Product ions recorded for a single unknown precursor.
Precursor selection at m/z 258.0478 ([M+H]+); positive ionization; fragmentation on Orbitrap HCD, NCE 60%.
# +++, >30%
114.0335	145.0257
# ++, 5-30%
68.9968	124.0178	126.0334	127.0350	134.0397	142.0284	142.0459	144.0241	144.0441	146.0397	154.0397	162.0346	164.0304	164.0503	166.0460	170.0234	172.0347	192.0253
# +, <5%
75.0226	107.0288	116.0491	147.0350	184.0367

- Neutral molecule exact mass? 257.0412
- Looking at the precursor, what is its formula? C10H7F3N3O2+
- Can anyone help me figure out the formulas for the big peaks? 154.0397 C9H4N3+; 145.0257 C7H4F3+; 127.0350 C7H5F2+
- Composition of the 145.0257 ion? C7H4F3+
- The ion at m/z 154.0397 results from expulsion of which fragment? CH3F3O2
- Write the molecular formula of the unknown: C10H6F3N3O2
- Calc. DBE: 8
- Functional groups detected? carboxylic acid; benzene ring; trifluoromethyl
- What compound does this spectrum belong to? 1-[2-(trifluoromethyl)phenyl]-1H-1,2,3-triazole-4-carboxylic acid
- Give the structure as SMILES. O=C(O)c1cn(-c2ccccc2C(F)(F)F)nn1
